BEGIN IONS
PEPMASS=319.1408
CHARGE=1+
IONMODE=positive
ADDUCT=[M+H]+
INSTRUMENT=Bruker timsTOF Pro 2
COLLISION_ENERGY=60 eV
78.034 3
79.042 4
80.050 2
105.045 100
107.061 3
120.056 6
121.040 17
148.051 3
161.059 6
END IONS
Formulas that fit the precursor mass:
C14H26Cl2F2O (+2.0 ppm), C15H18N4O4 (+2.3 ppm), C9H19N8O3P (+5.5 ppm), C14H21F2N2O2P (+8.3 ppm), C13H17F3N4O2 (+9.9 ppm); 44 CHNOPSFCl formulas within 10 ppm
Identify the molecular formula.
C15H18N4O4
Precursor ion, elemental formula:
C15H19N4O4+
Structural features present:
carboxylic acid; amide; pyridine
Identify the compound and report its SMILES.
CC(C)(C)C(C(=O)O)C(=O)NCc1nc(-c2ccncc2)no1
